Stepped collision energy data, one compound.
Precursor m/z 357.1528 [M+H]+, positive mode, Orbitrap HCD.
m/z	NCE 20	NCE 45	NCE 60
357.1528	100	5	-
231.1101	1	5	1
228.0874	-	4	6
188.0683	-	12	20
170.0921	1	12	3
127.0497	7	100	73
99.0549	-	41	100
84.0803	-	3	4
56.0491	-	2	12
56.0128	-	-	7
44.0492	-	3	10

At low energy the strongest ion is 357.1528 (C16H20F3N4O2+), but at high energy 99.0549 (C4H7N2O+) outgrows it.
{"fragments": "188.0683 C9H9F3N+; 170.0921 C7H12N3O2+; 127.0497 C5H7N2O2+; 99.0549 C4H7N2O+; 56.0491 C3H6N+", "formula": "C16H19F3N4O2", "smiles": "O=C1CNC(=O)N1CCN1CCN(c2cccc(C(F)(F)F)c2)CC1"}
